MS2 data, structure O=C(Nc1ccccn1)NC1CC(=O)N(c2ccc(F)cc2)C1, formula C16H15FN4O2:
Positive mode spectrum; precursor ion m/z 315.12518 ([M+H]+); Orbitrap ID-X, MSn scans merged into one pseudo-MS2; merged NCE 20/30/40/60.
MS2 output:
178.06618	100
138.06591	49
121.03946	47
122.03991	36
95.06019	32
96.04418	31
78.03370	27
123.03515	21
51.02288	18
75.02281	16
221.07214	14
150.07122	14
135.04775	13
315.12471	13
113.03959	12
109.04467	7
